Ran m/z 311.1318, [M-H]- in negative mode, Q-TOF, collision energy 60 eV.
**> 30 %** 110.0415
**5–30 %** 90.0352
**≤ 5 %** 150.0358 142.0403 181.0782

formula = C17H17FN4O
smiles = c12cc(CN(C)CC(=O)Nc3cccc(F)c3)ccc1cn[nH]2
